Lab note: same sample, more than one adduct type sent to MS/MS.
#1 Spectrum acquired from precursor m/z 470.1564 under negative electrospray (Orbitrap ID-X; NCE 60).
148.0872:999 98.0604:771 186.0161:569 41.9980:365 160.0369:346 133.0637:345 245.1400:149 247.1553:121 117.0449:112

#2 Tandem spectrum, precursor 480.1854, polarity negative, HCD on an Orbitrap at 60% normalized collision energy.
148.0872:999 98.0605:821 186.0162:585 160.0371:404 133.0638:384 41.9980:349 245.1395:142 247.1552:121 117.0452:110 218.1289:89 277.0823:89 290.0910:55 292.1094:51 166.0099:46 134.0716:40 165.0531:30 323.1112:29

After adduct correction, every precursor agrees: 435.1870 from 470.1564 as [M+Cl]-; 435.1872 from 480.1854 as [M+HCOO]-.
Q: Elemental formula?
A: C21H24F3N5O2
Q: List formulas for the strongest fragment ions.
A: from the [M+HCOO]- precursor, 245.1395 C13H17N4O-; 148.0872 C8H10N3-; 133.0638 C7H7N3-; 98.0605 C5H8NO-; 41.9980 CNO-
Q: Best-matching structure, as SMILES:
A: Cn1c(CNC(=O)C2CCC2)nc2c1CN(C(=O)Nc1ccc(C(F)(F)F)cc1)CC2
